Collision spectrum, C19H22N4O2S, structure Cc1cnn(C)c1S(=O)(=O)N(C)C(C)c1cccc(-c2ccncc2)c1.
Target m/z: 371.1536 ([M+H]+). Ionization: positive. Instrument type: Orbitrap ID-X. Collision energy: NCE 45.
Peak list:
(197.107, 100), (97.076, 51), (190.064, 32), (182.096, 32), (183.104, 9), (155.073, 2), (211.123, 2)
